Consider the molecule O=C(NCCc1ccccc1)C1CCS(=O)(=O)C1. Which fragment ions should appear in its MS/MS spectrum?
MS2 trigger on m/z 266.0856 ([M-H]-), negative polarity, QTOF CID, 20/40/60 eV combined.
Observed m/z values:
LARGE (>30%)	90.9870 [C2H3O2S-], 266.0859 [C13H16NO3S-]
MEDIUM (5-30%)	63.9635 [O2S-], 64.9710 [HO2S-], 200.1080 [C13H14NO-], 202.1239 [C13H16NO-], 218.0648, 230.0648
